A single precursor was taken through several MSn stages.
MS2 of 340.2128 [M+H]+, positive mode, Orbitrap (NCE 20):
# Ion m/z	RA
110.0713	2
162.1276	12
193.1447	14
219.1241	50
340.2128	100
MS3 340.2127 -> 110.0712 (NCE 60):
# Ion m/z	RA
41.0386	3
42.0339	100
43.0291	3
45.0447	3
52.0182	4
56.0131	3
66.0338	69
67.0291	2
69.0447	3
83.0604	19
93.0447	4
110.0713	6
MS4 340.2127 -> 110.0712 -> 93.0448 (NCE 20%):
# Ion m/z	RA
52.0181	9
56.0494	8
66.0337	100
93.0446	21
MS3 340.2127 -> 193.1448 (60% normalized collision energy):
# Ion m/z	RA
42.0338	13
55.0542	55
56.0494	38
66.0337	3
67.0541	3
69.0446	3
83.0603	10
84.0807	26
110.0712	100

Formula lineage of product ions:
C19H26N5O+ -(C14H18N2O)-> C5H8N3+ -(H3N)-> C5H5N2+
C19H26N5O+ -(C9H9NO)-> C10H17N4+
formula: C19H25N5O
smiles: Cc1cc(NC(=O)N2CCC(Nc3cc(C)ncn3)CC2)ccc1C
